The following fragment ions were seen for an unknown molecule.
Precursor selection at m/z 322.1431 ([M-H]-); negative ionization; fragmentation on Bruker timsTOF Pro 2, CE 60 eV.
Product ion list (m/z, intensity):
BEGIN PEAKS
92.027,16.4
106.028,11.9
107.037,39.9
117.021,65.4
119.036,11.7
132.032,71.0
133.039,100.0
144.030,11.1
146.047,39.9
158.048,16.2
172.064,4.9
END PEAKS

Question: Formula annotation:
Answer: C16H17N7O
Question: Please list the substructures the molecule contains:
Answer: lactam, aniline nitrogen, pyridine, imidazole, pyrimidine
Question: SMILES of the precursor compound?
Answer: c1(NCC2CC(=O)N(C)C2c2cccnc2)ncnc2nc[nH]c12
Question: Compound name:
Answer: (4S,5R)-1-methyl-4-{[(7H-purin-6-yl)amino]methyl}-5-(pyridin-3-yl)pyrrolidin-2-one
